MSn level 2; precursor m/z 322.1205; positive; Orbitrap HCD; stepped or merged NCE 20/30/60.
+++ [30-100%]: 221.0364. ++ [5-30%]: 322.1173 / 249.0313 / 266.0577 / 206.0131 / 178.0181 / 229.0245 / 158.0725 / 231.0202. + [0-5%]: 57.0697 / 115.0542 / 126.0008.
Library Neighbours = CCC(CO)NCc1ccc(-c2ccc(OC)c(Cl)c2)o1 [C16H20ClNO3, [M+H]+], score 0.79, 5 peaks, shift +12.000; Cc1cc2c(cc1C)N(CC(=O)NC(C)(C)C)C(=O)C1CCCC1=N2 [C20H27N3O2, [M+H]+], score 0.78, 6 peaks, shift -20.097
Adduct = [M+H]+
Neutral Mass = 321.1132
Candidate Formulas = C17H20ClNO3 (+0.2 ppm), C8H22ClFN5O3P (-0.2 ppm), C12H17F2N3O5 (-1.3 ppm), C18H15F4N (-2.6 ppm); 27 CHNOPSFCl formulas within 5 ppm
Formula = C17H20ClNO3
Fragments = 266.0577 C13H13ClNO3+; 249.0313 C13H10ClO3+; 221.0364 C12H10ClO2+; 206.0131 C11H7ClO2+; 178.0181 C10H7ClO+
Smiles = C1COC(CNCc2ccc(-c3ccc(OC)c(Cl)c3)o2)C1
